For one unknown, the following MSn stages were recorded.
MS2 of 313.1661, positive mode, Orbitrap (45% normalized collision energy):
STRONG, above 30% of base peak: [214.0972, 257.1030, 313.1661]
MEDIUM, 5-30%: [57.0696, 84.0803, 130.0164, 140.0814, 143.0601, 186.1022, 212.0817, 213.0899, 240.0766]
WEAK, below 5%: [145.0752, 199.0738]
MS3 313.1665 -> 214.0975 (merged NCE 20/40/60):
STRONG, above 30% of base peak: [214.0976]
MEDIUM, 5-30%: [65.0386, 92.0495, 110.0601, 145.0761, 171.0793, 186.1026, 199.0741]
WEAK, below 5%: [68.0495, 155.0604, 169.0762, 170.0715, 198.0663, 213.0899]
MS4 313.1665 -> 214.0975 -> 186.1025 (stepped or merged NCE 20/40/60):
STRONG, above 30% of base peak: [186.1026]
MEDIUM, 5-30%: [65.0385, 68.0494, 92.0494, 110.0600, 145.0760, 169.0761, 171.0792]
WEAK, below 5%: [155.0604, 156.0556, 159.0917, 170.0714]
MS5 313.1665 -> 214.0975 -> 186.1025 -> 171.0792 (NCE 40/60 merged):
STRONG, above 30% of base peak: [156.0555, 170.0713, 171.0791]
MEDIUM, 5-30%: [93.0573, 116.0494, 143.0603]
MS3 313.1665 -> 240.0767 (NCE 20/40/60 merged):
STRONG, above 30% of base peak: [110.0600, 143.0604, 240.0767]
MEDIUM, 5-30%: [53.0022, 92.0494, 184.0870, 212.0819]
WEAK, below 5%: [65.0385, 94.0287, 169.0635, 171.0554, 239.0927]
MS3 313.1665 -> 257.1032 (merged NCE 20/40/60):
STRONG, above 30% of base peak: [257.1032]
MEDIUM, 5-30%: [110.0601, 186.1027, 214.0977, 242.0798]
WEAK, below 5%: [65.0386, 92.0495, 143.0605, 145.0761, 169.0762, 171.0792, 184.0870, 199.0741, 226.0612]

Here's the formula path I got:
C17H21N4O2+ -(C5H9NO)-> C12H12N3O+ -(CO)-> C11H12N3+ -(CH3)-> C10H9N3+
C17H21N4O2+ -(C4H11N)-> C13H10N3O2+
C17H21N4O2+ -(C4H8)-> C13H13N4O2+
{"adduct": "[M+H]+", "formula": "C17H20N4O2", "smiles": "CCC(C)NC(=O)c1cc2c(=O)n3cccc(C)c3nc2n1C"}
